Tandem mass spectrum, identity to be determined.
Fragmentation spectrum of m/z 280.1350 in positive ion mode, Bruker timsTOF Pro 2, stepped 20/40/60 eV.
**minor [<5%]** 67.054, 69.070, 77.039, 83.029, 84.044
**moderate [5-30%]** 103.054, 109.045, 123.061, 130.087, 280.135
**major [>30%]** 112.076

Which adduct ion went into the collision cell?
[M+H]+
Neutral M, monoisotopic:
279.1271
List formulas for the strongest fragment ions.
130.087 C6H12NO2+, 123.061 C8H8F+, 112.076 C6H10NO+, 109.045 C7H6F+, 103.054 C8H7+, 77.039 C6H5+, 69.070 C5H9+
Which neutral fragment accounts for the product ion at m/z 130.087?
C9H7FO
So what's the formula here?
C15H18FNO3
Compute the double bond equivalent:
7
Write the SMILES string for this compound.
O=C(CCc1ccc(F)cc1)NC1CCC(C(=O)O)C1
